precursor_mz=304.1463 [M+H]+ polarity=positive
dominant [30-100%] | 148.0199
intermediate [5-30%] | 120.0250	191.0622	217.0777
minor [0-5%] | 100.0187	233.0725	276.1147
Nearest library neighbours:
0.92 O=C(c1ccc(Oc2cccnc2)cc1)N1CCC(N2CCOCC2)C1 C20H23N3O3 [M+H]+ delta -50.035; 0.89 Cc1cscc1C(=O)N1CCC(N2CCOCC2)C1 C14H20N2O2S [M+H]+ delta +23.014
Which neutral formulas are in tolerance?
C17H22NO2P (+0.7 ppm), C16H18FN3O2 (+2.4 ppm), C9H23F2N5S2 (+9.0 ppm); 27 CHNOPSFCl formulas within 10 ppm
From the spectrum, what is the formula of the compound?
C16H18FN3O2
Annotated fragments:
233.0725 C12H10FN2O2+, 217.0777 C12H10FN2O+, 191.0622 C10H8FN2O+, 148.0199 C8H3FNO+, 120.0250 C7H3FN+
Resolved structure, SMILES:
N#Cc1cc(C(=O)N2CCN(C3CCOC3)CC2)ccc1F
Which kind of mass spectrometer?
Bruker timsTOF Pro 2
Collision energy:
40 eV
CCS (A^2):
180.0
